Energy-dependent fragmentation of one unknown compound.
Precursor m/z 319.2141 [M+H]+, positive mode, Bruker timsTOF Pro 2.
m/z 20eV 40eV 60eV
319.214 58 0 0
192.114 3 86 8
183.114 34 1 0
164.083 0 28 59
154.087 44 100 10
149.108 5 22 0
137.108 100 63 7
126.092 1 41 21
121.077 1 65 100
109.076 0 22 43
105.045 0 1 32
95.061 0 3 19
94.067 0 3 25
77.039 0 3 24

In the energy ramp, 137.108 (C8H13N2+) starts as the base peak and 121.077 (C7H9N2+) ends as it.
Question: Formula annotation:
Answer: C17H26N4O2
Question: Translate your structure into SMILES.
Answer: Cn1ncc(C2CCC2)c1CNC(=O)N1CCC2CCC(O)C21
